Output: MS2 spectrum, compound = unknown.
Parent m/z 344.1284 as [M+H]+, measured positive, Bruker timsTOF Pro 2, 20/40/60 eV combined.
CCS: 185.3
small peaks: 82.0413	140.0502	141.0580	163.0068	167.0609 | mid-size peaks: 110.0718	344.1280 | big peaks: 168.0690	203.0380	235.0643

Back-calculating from [M+H]+, 344.1284 - 1.0073 yields a neutral mass of 343.1211 Da.
formula_candidates=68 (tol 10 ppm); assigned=C17H18ClN5O; error=+3.3 ppm; rdbe=11
Formulas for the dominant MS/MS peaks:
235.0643 C12H12ClN2O+, loss of C5H7N3
203.0380 C11H8ClN2+, loss of C6H11N3O
168.0690 C11H8N2+, loss of C6H11ClN3O
163.0068 C8H4ClN2+, loss of C9H15N3O
110.0718 C5H8N3+, loss of C12H11ClN2O
Conclusion: 2-chloro-4-[(2S,4R)-4-methoxy-2-{5H,6H,7H-pyrrolo[2,1-c][1,2,4]triazol-3-yl}pyrrolidin-1-yl]benzonitrile, C17H18ClN5O, COC1CC(c2nnc3n2CCC3)N(c2ccc(C#N)c(Cl)c2)C1.
